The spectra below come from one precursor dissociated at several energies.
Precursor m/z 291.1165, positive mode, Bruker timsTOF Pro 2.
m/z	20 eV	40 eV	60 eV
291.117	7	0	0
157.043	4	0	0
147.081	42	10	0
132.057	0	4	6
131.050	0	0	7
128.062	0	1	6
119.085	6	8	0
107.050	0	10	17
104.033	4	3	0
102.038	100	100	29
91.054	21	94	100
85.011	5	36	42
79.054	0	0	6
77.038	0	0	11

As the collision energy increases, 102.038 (C4H8NS+) gives way to 91.054 (C7H7+) as the dominant ion.
Adduct: [M+H-H2O]+
Fragments: 147.081 C10H11O+, 107.050 C7H7O+, 102.038 C4H8NS+, 91.054 C7H7+, 85.011 C4H5S+, 77.038 C6H5+
Formula: C15H20N2O3S
Smiles: C(=C)COc1ccccc1CNC(=O)NC1CCS(=O)C1
